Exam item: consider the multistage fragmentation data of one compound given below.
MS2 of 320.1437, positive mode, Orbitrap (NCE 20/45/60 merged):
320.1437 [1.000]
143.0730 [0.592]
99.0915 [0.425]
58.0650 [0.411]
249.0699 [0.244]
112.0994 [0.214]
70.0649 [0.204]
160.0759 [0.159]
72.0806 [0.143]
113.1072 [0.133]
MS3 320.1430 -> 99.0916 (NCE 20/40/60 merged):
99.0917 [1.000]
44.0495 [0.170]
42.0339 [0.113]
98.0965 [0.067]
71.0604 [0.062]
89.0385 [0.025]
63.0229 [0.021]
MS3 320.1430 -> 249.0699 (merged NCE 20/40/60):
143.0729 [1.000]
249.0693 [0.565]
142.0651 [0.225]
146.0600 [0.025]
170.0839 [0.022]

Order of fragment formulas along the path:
C16H22N3O2S+ -(C11H11NO2S)-> C5H11N2+
C16H22N3O2S+ -(C4H9N)-> C12H13N2O2S+
1. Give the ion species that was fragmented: [M+H]+
2. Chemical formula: C16H21N3O2S
3. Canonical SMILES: Cc1cncc2cccc(S(=O)(=O)N3CCCNCC3C)c12
